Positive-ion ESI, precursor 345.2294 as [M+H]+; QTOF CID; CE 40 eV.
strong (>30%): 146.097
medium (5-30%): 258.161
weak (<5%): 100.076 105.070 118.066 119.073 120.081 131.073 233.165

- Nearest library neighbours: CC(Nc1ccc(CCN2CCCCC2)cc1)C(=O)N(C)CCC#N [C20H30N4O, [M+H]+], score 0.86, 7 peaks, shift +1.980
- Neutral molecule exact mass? 344.2212
- Composition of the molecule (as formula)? C19H28N4O2
- Exercise: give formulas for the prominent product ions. 258.161 C15H20N3O+, 146.097 C10H12N+
- Tentative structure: CC(Nc1ccc(CCN2CCOCC2)cc1)C(=O)N(C)CCC#N
